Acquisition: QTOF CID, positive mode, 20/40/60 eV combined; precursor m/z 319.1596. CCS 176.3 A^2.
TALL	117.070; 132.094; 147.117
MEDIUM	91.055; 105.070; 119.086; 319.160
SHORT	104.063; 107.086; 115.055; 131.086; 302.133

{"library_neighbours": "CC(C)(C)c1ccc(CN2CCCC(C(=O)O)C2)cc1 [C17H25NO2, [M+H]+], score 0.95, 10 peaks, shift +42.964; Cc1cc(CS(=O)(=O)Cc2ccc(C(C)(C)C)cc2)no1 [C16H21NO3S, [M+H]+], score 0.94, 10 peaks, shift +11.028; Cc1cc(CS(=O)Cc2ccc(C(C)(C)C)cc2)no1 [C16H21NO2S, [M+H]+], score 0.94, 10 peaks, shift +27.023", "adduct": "[M+H]+", "formula": "C16H22N4OS", "groups": "amide; thioether; benzene ring", "smiles": "Cc1nnc(SCc2ccc(C(C)(C)C)cc2)n1CC(N)=O"}
